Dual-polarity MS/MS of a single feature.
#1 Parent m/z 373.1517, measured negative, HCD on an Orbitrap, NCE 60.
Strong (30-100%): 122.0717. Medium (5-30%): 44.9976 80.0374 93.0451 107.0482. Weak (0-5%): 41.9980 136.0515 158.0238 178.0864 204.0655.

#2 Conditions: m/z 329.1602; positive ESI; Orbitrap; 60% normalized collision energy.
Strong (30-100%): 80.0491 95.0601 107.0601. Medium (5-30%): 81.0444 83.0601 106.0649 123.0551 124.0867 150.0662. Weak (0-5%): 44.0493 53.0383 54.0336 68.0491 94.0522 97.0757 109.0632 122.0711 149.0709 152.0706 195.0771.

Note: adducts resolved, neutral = 328.1535 from 373.1517 as [M+HCOO]-, 328.1529 from 329.1602 as [M+H]+.
Proposed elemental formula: C17H20N4O3
Q: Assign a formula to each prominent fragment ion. from the [M+HCOO]- precursor, 107.0482 C5H5N3-, 93.0451 C5H5N2-, 80.0374 C4H4N2-, 44.9976 CHO2-, 41.9980 CNO-
Name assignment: ETHYL 2-[4-({1H,4H,5H,6H,7H-IMIDAZO[4,5-C]PYRIDINE-5-CARBONYL}AMINO)PHENYL]ACETATE
Compound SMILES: [nH]1cnc2c1CN(C(=O)Nc1ccc(CC(=O)OCC)cc1)CC2
